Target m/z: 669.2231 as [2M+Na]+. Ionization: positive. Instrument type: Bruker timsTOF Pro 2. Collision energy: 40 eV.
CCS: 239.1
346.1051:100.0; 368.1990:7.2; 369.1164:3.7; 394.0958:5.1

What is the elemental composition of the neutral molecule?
C19H17NO4
Precursor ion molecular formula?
C38H34N2NaO8+
Which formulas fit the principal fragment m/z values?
346.1051 C19H17NNaO4+
